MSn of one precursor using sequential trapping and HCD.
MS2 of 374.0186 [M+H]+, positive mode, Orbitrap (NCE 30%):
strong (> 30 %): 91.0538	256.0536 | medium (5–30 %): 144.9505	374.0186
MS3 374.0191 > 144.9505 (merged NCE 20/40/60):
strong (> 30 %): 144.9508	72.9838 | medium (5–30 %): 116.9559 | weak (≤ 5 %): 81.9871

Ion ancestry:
C17H13ClN3OS2+ -(C12H11N3S)-> C5H2ClOS+
1. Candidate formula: C17H12ClN3OS2
2. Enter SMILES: N#Cc1c(NCc2ccccc2)sc(C(=O)c2ccc(Cl)s2)c1N
